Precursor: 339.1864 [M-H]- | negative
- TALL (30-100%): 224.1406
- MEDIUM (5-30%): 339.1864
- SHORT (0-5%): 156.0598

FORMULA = C16H28N4O2S
PRECURSOR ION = C16H27N4O2S-
FRAGMENTS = 156.0598 C6H10N3S-
SMILES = CC1(C)CN(CC(=O)Nc2nnc(C(C)(C)C)s2)CC(C)(C)O1
INSTRUMENT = Bruker timsTOF Pro 2
COLLISION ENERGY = 40 eV
CCS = 195.2
